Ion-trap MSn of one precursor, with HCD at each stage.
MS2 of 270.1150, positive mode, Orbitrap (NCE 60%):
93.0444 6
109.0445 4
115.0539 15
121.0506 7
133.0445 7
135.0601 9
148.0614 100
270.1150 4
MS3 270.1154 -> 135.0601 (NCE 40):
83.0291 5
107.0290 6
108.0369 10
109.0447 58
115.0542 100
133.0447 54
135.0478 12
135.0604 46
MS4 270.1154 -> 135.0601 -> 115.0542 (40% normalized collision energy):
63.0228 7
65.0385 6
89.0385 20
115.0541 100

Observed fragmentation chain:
C14H13FN5+ -(C5H5N5)-> C9H8F+ -(FH)-> C9H7+
{"adduct": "[M+H]+", "formula": "C14H12FN5", "smiles": "Fc1cccc2c1CN(c1ncnc3[nH]ncc13)CC2"}
